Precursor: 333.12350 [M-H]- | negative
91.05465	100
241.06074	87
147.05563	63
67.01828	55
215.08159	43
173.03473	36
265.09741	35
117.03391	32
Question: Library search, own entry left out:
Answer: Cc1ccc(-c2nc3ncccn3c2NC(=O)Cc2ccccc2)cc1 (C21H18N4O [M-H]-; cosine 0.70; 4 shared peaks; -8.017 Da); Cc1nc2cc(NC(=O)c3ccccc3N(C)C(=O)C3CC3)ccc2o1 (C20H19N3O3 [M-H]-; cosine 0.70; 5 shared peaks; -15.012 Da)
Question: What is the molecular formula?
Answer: C20H18N2O3
Question: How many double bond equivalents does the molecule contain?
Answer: 13
Question: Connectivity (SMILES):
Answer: Cc1ccc(NC(=O)c2ccco2)cc1NC(=O)Cc1ccccc1
Question: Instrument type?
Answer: Orbitrap ID-X
Question: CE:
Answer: 45% (normalized)
